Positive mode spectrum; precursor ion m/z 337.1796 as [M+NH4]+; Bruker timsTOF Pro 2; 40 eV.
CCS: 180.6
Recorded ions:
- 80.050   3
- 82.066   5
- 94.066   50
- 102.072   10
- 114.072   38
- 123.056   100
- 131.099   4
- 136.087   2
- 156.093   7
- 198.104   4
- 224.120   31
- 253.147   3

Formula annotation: C15H21N5OS. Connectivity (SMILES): CCn1ccnc1CN1CCCN(C(=O)c2cscn2)CC1.
